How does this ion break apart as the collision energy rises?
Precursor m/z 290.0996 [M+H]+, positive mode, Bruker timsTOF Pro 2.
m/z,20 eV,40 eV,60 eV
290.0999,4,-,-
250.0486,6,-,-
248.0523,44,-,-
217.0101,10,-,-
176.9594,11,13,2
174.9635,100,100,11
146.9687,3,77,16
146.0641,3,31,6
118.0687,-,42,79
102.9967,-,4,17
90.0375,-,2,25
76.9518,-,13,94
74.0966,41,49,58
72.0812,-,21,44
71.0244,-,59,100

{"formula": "C11H19N3O2S2", "name": "N,N-diethyl-2-{[5-(propan-2-yloxy)-1,3,4-thiadiazol-2-yl]sulfanyl}acetamide", "smiles": "CC(C)Oc1nnc(SCC(=O)N(CC)CC)s1"}
